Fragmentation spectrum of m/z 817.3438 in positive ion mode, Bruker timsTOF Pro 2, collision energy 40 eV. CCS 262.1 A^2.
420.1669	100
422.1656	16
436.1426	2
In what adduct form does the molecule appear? [2M+Na]+
Formula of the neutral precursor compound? C19H28ClN3O4
